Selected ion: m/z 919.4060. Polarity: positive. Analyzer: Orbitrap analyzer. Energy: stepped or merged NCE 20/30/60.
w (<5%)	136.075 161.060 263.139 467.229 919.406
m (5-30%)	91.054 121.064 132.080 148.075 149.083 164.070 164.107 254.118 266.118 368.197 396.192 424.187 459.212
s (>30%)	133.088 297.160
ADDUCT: [M+H]+
FORMULA: C46H58N6O14
FRAGMENTS: 136.075 C8H10NO+; 121.064 C8H9O+; 91.054 C7H7+
DIAGNOSTIC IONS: 136.075 = tyrosine immonium; 121.064 = methoxybenzyl; 91.054 = benzyl/tropylium
NP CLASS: Amino acids and Peptides / Oligopeptides
NAME: RA-XII
SMILES: COc1ccc(CC2C(=O)NC(C)C(=O)N(C)C3Cc4ccc(cc4)Oc4cc(ccc4OC4OC(CO)C(O)C(O)C4O)CC(C(=O)NC(C)C(=O)NC(C)C(=O)N2C)N(C)C3=O)cc1
